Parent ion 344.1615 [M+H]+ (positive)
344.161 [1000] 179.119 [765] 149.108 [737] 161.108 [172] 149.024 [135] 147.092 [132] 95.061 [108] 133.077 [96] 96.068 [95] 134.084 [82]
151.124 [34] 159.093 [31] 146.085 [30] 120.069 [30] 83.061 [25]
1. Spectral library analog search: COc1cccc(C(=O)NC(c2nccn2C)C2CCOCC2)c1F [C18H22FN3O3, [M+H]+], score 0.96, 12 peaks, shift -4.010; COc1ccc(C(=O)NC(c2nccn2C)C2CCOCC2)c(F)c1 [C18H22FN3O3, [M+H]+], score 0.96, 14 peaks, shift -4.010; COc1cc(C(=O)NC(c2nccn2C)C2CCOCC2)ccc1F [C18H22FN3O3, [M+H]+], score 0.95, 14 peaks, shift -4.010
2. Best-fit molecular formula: C18H21N3O4
3. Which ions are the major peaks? 179.119 C10H15N2O+; 161.108 C10H13N2+; 149.108 C9H13N2+; 149.024 C8H5O3+; 147.092 C9H11N2+
4. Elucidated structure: Cn1ccnc1C(NC(=O)c1cccc2c1OCO2)C1CCOCC1
5. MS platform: Bruker timsTOF Pro 2
6. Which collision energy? stepped 20/40/60 eV
7. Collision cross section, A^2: 183.3
